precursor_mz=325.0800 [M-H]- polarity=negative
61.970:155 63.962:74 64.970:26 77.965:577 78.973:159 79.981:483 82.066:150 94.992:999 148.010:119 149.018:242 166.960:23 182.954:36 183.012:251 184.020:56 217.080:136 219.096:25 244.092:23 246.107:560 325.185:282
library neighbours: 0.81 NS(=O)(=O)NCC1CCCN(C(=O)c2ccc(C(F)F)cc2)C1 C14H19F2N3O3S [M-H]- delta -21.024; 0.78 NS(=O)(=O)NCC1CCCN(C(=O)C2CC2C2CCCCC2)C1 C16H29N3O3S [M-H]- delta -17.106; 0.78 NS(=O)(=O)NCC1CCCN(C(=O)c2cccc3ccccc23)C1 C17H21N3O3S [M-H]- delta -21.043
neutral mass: 326.0871
candidate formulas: C19H16FO2P (+0.3 ppm), C13H18N4O2S2 (+0.5 ppm), C12H14N4O7 (+3.2 ppm); 41 CHNOPSFCl formulas within 5 ppm
formula: C13H18N4O2S2
fragments: 246.107 C13H16N3S-; 94.992 H3N2O2S-; 77.965 NO2S-
groups: sulfonamide, benzene ring, piperidine, thiazole
smiles: NS(=O)(=O)NCC1CCCN(c2nc3ccccc3s2)C1
instrument: Orbitrap ID-X
collision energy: 45% (normalized)
